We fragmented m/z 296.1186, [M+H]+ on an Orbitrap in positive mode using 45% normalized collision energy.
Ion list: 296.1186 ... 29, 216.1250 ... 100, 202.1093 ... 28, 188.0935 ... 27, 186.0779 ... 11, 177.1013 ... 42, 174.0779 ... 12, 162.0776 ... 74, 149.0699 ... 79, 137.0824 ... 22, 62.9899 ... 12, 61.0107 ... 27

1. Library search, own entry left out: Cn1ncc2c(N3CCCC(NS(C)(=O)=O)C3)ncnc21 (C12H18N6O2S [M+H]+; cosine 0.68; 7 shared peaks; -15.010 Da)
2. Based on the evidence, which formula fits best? C12H17N5O2S
3. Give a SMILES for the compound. CCCc1cc(N2CC(S(C)(=O)=O)C2)n2ncnc2n1
